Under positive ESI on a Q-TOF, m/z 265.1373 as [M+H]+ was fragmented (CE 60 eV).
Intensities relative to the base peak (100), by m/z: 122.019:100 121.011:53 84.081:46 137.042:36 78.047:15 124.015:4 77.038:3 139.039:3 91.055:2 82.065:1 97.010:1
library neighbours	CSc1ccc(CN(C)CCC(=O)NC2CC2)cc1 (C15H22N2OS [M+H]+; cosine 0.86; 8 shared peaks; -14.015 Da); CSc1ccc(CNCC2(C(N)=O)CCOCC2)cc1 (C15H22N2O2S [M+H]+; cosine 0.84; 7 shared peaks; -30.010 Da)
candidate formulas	C14H20N2OS (+1.5 ppm), C12H22FO3P (+3.7 ppm), C11H18F6 (-4.7 ppm), C13H25ClOS (-5.5 ppm), C6H16F4N6O (-8.1 ppm); 17 CHNOPSFCl formulas within 10 ppm
formula	C14H20N2OS
fragments	122.019 C7H6S+, 121.011 C7H5S+, 84.081 C5H10N+
smiles	CSc1ccc(CNC(=O)C2CCCCN2)cc1
